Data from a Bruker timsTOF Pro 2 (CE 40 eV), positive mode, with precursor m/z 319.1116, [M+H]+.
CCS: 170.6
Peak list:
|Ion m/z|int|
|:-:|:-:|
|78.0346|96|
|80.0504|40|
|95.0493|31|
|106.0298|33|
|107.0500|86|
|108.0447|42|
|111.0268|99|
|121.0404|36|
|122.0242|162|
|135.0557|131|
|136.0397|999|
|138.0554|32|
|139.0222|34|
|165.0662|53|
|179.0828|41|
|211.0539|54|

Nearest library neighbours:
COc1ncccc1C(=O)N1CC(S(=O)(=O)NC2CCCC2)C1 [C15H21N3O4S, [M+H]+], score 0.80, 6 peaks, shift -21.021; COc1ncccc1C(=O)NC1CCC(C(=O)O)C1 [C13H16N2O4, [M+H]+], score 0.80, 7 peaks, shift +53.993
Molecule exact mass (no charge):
318.1038
Which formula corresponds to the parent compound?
C16H18N2O3S
Q: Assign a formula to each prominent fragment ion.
136.0397 C7H6NO2+; 135.0557 C7H7N2O+; 122.0242 C6H4NO2+
Structure, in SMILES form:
COc1ncccc1C(=O)N1CCSCC1c1ccc(C)o1
